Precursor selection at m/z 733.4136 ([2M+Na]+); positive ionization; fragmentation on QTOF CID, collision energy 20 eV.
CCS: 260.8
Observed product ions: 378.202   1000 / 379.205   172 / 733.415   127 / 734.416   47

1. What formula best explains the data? C18H25N7O
